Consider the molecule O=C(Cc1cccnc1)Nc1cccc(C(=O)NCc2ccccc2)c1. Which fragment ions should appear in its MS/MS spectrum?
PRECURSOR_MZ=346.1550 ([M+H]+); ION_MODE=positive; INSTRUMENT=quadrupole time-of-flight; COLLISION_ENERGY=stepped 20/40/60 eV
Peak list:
strong (>30%): 91.055 [C7H7+] 239.082 [C14H11N2O2+] 346.155 [C21H20N3O2+]
medium (5-30%): 184.076 211.087 [C13H11N2O+]
Ion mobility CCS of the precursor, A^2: 181.3
